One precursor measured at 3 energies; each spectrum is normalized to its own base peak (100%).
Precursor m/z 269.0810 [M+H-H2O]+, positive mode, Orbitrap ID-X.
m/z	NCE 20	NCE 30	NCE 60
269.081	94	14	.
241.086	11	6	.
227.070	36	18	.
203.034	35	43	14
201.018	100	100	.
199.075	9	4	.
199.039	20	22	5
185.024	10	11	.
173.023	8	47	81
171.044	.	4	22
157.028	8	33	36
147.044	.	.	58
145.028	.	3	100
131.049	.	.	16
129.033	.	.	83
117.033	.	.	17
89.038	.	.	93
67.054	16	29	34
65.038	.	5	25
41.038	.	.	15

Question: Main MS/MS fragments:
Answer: 241.086 C15H13O3+; 227.070 C14H11O3+; 203.034 C11H7O4+; 201.018 C11H5O4+; 199.039 C12H7O3+; 185.024 C11H5O3+; 173.023 C10H5O3+; 171.044 C11H7O2+
Question: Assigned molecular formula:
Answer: C16H14O5
Question: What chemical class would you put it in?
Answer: Furanocoumarins
Question: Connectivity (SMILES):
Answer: CC1(C)OC1COc1c2occc2cc2ccc(=O)oc12
Question: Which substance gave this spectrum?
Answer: Heraclenin
